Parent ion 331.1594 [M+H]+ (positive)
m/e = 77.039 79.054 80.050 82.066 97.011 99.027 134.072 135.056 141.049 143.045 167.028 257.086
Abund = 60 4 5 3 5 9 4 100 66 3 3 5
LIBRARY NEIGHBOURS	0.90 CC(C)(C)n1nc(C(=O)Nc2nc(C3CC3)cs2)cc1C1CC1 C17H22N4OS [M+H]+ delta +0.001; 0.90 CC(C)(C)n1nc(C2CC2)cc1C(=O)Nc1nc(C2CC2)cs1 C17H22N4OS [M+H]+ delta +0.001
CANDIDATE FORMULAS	C17H28ClO2P (+1.8 ppm), C17H22N4OS (+2.1 ppm), C22H19FN2 (-3.3 ppm), C12H22F4N4S (+6.0 ppm); 45 CHNOPSFCl formulas within 10 ppm
FORMULA	C17H22N4OS
NAME	1-tert-butyl-N-{4H,5H,6H-cyclopenta[d][1,3]thiazol-2-yl}-5-cyclopropyl-1H-pyrazole-3-carboxamide
SMILES	CC(C)(C)n1nc(C(=O)Nc2nc3c(s2)CCC3)cc1C1CC1
INSTRUMENT	Bruker timsTOF Pro 2
COLLISION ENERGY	60 eV
CCS	185.6
